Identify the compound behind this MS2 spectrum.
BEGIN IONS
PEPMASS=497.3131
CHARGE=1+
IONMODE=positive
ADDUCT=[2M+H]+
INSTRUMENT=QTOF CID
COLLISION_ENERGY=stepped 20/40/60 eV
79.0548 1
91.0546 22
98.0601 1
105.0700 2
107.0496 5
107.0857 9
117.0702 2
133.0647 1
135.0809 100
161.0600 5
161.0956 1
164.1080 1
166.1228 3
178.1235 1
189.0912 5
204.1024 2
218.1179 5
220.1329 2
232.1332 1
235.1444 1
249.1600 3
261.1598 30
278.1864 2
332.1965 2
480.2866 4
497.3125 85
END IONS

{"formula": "C14H20N2O2", "smiles": "CCOc1ccccc1CN(C)C(=O)C1CNC1"}
